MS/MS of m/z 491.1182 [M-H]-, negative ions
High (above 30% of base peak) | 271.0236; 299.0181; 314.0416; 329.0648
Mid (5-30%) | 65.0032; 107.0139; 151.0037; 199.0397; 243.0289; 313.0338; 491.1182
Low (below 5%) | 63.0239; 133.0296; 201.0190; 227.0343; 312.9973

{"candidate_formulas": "C13H26Cl2N8O8 (+0.8 ppm), C23H24O12 (-2.6 ppm), C27H25Cl2F3O (+4.1 ppm), C12H20F4N10O5S (-4.1 ppm), C19H27F2N4O3PS2 (+5.0 ppm); 238 CHNOPSFCl formulas within 5 ppm", "formula": "C23H24O12", "precursor_ion": "C23H23O12-", "fragments": "329.0648 C17H13O7-, 314.0416 C16H10O7-, 313.0338 C16H9O7-, 271.0236 C14H7O6-, 243.0289 C13H7O5-, 151.0037 C7H3O4-, 107.0139 C6H3O2-, 65.0032 C4HO-", "np_class": "Shikimates and Phenylpropanoids / Flavonoids", "smiles": "COc1cc(-c2cc(=O)c3c(OC4OC(CO)C(O)C(O)C4O)cc(O)cc3o2)cc(OC)c1O", "name": "Tricin 5-glucoside", "instrument": "Orbitrap ID-X, MSn scans merged into one pseudo-MS2", "collision_energy": "NCE 20/40/45/60 merged"}
